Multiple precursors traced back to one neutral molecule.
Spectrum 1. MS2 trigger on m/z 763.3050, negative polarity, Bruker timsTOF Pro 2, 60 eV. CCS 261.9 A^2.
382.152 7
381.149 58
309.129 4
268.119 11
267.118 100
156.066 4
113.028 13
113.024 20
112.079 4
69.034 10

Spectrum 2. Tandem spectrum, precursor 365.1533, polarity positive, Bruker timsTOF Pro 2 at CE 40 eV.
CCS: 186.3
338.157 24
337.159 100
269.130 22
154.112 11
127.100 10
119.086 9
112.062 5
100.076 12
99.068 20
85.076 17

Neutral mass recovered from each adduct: 382.1561 from 763.3050 as [2M-H]-; 382.1566 from 365.1533 as [M+H-H2O]+.
Q: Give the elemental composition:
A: C18H26N2O5S
Q: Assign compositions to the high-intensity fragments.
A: from the [2M-H]- precursor, 381.149 C18H25N2O5S-; 267.118 C13H19N2O2S-; 156.066 C7H10NO3-; 113.024 C5H5O3-; 69.034 C4H5O-
Q: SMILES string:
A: CC(C)c1ccc(S(=O)(=O)N2CCN(C(=O)CCCC(=O)O)CC2)cc1
